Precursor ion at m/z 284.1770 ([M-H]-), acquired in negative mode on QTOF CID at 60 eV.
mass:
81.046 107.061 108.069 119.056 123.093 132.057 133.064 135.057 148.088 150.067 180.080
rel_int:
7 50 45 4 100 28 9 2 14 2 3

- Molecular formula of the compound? C17H23N3O
- Which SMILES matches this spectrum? Cc1ccc(CNC(=O)c2c(C)n[nH]c2C(C)C)c(C)c1
- So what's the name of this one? N-[(2,4-dimethylphenyl)methyl]-3-methyl-5-(propan-2-yl)-1H-pyrazole-4-carboxamide
